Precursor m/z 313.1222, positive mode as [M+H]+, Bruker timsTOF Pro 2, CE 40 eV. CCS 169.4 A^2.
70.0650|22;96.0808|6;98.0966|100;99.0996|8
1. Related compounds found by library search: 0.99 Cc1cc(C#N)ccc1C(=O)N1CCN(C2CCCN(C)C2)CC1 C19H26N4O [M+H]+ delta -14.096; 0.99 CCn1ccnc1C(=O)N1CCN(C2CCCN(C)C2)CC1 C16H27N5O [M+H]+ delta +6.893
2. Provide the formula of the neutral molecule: C14H20N2O4S
3. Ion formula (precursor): C14H21N2O4S+
4. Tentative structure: CN1CCC(N(C)S(=O)(=O)c2cccc(C(=O)O)c2)CC1
